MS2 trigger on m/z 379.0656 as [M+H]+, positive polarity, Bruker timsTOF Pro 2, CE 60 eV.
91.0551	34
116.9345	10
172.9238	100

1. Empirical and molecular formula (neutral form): C17H19BrN2O3
2. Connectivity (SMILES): CCC(CNC(=O)CNC(=O)c1ccc(Br)o1)c1ccccc1
